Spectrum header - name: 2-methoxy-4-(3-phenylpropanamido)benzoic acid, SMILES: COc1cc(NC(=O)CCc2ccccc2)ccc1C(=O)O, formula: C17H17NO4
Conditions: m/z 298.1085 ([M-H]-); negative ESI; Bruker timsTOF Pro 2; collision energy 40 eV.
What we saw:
# m/z,相対強度
178.0140,100
238.0836,96
132.0563,91
122.0626,49
134.0243,41
107.0375,17
CCS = 193.3
